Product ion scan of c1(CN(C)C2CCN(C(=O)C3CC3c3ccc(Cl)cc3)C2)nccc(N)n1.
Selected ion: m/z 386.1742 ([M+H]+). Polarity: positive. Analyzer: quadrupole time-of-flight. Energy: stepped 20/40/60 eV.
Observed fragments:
# Abundant, 30-100%
386.1755
# Less abundant, 5-30%
248.0848,179.0268,144.0578,139.0986,115.0549,96.0562
# Low abundance, 0-5%
143.0501,138.0907,123.0672,116.0623
